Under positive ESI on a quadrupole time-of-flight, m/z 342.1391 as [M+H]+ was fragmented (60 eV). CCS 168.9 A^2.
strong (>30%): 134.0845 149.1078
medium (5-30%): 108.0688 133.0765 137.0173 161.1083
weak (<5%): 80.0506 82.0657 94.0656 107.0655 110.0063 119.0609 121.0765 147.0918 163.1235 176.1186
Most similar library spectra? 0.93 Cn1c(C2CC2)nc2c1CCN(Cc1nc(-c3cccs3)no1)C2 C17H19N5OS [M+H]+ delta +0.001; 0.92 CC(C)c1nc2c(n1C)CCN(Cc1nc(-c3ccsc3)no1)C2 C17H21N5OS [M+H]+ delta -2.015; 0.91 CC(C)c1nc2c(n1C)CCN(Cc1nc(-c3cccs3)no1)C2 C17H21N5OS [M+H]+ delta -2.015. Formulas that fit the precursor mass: C17H19N5OS (+2.3 ppm), C13H19N5O6 (-5.0 ppm), C19H17F2N3O (-6.3 ppm), C14H25F2NO2S2 (+6.9 ppm); 55 CHNOPSFCl formulas within 10 ppm. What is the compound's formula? C17H19N5OS. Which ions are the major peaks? 161.1083 C10H13N2+; 149.1078 C9H13N2+; 147.0918 C9H11N2+; 137.0173 C6H5N2S+; 134.0845 C8H10N2+; 133.0765 C8H9N2+; 108.0688 C6H8N2+. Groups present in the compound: tertiary amine, thiophene, imidazole. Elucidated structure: Cn1c(C2CC2)nc2c1CCN(Cc1nc(-c3ccsc3)no1)C2.
